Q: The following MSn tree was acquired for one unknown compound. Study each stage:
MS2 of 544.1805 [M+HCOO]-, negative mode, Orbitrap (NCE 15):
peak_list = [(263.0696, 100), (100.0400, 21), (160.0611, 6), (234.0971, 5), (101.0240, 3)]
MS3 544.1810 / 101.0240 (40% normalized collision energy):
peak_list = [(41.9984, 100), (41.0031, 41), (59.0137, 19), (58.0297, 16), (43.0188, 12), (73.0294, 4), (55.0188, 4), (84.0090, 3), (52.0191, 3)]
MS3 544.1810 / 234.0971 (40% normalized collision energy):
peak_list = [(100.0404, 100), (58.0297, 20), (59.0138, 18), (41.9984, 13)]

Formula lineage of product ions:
C27H30NO11-, minus C23H25NO8 gives C4H5O3-
C27H30NO11-, minus C18H14O5 gives C9H16NO6-
Formula: C26H29NO9
Class: Carbohydrates and carbohydrate conjugates
Smiles: COCC1OC(OC2OC(=O)C(C(O)c3ccccc3)=C2c2ccccc2)C(NC(C)=O)C(O)C1O
